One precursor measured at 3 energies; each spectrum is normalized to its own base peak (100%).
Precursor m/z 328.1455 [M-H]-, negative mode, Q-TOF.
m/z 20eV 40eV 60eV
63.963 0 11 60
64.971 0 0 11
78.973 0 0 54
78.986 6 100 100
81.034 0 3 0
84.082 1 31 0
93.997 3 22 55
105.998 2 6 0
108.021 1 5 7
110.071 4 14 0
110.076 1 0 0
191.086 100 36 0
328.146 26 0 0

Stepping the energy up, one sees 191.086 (C7H15N2O2S-) lose its lead to 78.986 (CH3O2S-).
Peak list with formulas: 191.086 C7H15N2O2S-; 110.071 C5H8N3-; 93.997 CH4NO2S-; 84.082 C5H10N-; 78.986 CH3O2S-; 78.973 HNO2S-; 64.971 HO2S-; 63.963 O2S-. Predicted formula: C13H23N5O3S. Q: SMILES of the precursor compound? CCn1cc(NC(=O)N(C)C2CCN(S(C)(=O)=O)CC2)cn1. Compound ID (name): 3-(1-ethyl-1H-pyrazol-4-yl)-1-(1-methanesulfonylpiperidin-4-yl)-1-methylurea.
